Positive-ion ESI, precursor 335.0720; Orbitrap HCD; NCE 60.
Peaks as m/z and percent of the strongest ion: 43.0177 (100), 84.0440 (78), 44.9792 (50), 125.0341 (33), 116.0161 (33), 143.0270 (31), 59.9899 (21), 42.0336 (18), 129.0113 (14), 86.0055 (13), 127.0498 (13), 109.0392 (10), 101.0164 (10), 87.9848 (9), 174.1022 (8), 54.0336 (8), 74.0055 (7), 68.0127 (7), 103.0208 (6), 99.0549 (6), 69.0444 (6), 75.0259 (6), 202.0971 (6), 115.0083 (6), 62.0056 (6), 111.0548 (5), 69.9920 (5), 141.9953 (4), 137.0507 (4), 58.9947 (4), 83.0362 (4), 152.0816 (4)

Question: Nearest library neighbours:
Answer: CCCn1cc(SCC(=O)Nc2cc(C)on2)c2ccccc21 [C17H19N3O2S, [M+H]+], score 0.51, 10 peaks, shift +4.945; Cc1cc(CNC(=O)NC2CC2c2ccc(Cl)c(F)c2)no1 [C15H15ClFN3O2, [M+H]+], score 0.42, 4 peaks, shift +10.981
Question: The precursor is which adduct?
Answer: [M+H]+
Question: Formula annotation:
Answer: C13H11FN6O2S
Question: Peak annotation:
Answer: 84.0440 C4H6NO+, 44.9792 CHS+, 43.0177 C2H3O+
Question: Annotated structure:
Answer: Cc1cc(NC(=O)CSc2nnnn2-c2ccccc2F)no1
